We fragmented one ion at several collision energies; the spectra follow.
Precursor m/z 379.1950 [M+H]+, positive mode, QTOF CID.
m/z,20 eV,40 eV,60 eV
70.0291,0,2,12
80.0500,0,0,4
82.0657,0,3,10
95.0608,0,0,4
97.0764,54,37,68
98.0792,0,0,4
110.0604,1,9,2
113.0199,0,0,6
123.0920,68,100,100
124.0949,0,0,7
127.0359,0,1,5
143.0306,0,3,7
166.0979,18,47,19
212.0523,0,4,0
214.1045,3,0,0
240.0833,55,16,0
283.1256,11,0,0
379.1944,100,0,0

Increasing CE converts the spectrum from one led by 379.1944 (C19H25F2N4O2+) to one led by 123.0920 (C7H11N2+).
FRAGMENTS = 283.1256 C14H17F2N2O2+, 240.0833 C12H12F2NO2+, 166.0979 C8H12N3O+, 123.0920 C7H11N2+, 97.0764 C5H9N2+, 82.0657 C5H8N+, 70.0291 C3H4NO+
FORMULA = C19H24F2N4O2
SMILES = C(C)(NC(=O)N1CCC(Oc2ccc(F)cc2F)CC1)c1cn(C)nc1C
NAME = 4-(2,4-difluorophenoxy)-N-[1-(1,3-dimethyl-1H-pyrazol-4-yl)ethyl]piperidine-1-carboxamide
